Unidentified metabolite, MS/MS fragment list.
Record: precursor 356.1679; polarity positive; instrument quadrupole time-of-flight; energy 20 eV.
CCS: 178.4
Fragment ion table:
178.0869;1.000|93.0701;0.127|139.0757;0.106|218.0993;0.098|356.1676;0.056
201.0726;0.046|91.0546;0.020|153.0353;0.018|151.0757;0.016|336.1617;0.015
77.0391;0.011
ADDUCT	[M+H]+
FORMULA	C18H23F2NO4
SMILES	CCOc1cccc(CNC(=O)C2CC23CCOCC3)c1OC(F)F
